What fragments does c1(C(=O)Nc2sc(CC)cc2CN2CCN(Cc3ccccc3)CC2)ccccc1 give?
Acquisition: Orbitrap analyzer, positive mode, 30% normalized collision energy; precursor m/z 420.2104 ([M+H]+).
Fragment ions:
(91.054, 0.04) <C7H7+>
(105.033, 0.65) <C7H5O+>
(166.032, 0.11) <C8H8NOS+>
(170.060, 0.02)
(177.139, 1.00) <C11H17N2+>
(244.079, 0.87) <C14H14NOS+>
